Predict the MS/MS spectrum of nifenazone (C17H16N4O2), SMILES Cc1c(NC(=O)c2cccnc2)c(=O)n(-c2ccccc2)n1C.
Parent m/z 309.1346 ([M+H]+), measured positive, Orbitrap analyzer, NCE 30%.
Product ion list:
intense [above 30% of base peak]	106.029 [C6H4NO+]	291.124 [C17H15N4O+]
moderate [5-30%]	92.049	157.076 [C10H9N2+]	159.055
faint [below 5%]	78.034 [C5H4N+]	119.060	145.076 [C9H9N2+]	159.091 [C10H11N2+]	173.071 [C10H9N2O+]	185.071 [C11H9N2O+]
